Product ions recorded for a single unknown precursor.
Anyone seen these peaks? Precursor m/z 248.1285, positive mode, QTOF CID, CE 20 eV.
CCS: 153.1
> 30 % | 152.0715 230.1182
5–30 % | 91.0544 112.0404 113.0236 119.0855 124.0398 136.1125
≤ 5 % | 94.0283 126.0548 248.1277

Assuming [M+H]+, what neutral mass results? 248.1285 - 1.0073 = 247.1212 Da.
Formula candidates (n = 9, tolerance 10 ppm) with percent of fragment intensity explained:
C7H17N7OS -1.2 ppm, 86%
C14H17NO3 +1.5 ppm, 100%
C8H18N5O2P +5.7 ppm, 100%
C7H14FN7O2 +7.8 ppm, 100%
Equal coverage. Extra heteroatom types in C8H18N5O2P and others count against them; C14H17NO3 stands (+1.5 ppm, RDBE 7).
So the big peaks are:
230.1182 C14H16NO2+, loss of water (H2O)
152.0715 C8H10NO2+, loss of C6H8O
136.1125 C9H14N+, loss of C5H4O3
124.0398 C6H6NO2+, loss of C8H12O
119.0855 C9H11+, loss of C5H7NO3
113.0236 C5H5O3+, loss of C9H13N
112.0404 C5H6NO2+, loss of C9H12O
91.0544 C7H7+, loss of C7H11NO3; benzyl/tropylium
Bond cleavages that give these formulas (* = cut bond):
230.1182 *C(=O)C1CC1C(=O)NCCCc1ccccc1
152.0715 *CCCNC(=O)C1CC1C(*)=O
136.1125 *NCCCc1ccccc1
124.0398 *CNC(=O)C1CC1C(*)=O
Compound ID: 2-[(3-phenylpropyl)carbamoyl]cyclopropane-1-carboxylic acid; molecular formula C14H17NO3; SMILES O=C(O)C1CC1C(=O)NCCCc1ccccc1
